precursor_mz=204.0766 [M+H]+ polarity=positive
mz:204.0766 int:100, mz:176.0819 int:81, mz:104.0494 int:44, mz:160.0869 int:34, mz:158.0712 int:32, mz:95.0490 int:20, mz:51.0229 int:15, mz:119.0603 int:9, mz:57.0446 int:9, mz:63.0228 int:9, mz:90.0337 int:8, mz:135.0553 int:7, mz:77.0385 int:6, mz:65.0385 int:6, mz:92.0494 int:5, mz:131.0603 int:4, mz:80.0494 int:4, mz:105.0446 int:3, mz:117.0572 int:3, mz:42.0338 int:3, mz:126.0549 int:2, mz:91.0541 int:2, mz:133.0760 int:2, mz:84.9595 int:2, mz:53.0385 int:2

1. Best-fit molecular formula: C10H9N3O2
2. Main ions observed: 176.0819 C9H10N3O+; 160.0869 C9H10N3+; 158.0712 C9H8N3+
3. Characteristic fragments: 77.0385 = phenyl
4. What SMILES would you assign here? Cn1cnc(-c2ccc(C(=O)O)cc2)n1
5. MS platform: Orbitrap ID-X, MSn scans merged into one pseudo-MS2
6. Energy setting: merged NCE 20/30/40/45/60
